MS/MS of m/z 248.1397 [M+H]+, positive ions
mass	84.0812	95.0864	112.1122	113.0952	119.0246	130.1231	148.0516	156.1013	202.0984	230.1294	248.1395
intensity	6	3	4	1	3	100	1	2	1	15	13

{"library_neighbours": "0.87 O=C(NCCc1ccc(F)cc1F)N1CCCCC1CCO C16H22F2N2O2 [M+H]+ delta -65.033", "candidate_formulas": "C13H17N3O2 (+1.4 ppm), C8H18ClN7 (+4.9 ppm), C11H22NO3P (-5.3 ppm), C8H17F4N3O (+6.7 ppm); 6 CHNOPSFCl formulas within 10 ppm", "formula": "C13H17N3O2", "neutral_losses": "H2O (water) to 230.1294", "groups": "amide; alcohol; nitrile; piperidine", "smiles": "[nH]1cc(C#N)cc1C(=O)N1CCCCC1CCO", "name": "5-[2-(2-hydroxyethyl)piperidine-1-carbonyl]-1H-pyrrole-3-carbonitrile", "instrument": "Bruker timsTOF Pro 2", "collision_energy": "20 eV", "ccs": "160.1"}
